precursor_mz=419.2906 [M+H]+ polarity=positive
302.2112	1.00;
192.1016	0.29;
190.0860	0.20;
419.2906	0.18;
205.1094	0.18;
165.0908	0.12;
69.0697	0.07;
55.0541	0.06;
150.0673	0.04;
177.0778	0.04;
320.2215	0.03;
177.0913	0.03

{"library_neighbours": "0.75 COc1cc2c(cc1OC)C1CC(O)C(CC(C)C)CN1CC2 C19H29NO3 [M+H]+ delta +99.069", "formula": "C24H38N2O4", "precursor_ion": "C24H39N2O4+", "fragments": "302.2112 C19H28NO2+, 205.1094 C12H15NO2+, 192.1016 C11H14NO2+, 190.0860 C11H12NO2+, 165.0908 C10H13O2+, 150.0673 C9H10O2+, 69.0697 C5H9+, 55.0541 C4H7+", "class": "Organic acids and derivatives / Carboxylic acids and derivatives", "smiles": "COc1cc2c(cc1OC)C1CC(OC(=O)C(N)C(C)C)C(CC(C)C)CN1CC2", "name": "Valbenazine", "instrument": "Orbitrap ID-X", "collision_energy": "NCE 20/45/60 merged"}
